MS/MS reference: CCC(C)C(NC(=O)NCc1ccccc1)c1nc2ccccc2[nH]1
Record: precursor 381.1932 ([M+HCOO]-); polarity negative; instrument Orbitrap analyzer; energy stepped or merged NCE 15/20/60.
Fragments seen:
117.046:80[C7H5N2-] 202.134:999[C12H16N3-] 313.085:25 335.187:620[C20H23N4O-]
